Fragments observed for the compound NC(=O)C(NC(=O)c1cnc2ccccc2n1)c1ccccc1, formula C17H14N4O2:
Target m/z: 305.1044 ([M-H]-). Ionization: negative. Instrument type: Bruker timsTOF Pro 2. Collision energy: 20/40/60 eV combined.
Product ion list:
#Product m/z;Relative;Ion
262.0987;999;C16H12N3O-
129.0454;347;C8H5N2-
102.0351;329;C7H4N-
219.0935;136;
234.1045;91;C15H12N3-
104.0508;55;C7H6N-
132.0453;31;C8H6NO-
127.0295;20;C8H3N2-
Ion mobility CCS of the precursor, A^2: 176.6
